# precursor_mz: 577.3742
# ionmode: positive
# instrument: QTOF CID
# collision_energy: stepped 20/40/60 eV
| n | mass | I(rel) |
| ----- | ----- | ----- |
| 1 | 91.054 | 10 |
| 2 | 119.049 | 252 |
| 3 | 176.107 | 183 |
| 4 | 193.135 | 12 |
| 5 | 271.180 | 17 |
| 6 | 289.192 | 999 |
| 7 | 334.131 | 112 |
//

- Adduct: [2M+H]+
- Uncharged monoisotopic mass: 288.1838
- Empirical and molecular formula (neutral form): C17H24N2O2
- Give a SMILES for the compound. CCCNC(=O)c1cccc(CNC2CC3CCC2O3)c1
- Record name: 3-[({7-oxabicyclo[2.2.1]heptan-2-yl}amino)methyl]-N-propylbenzamide
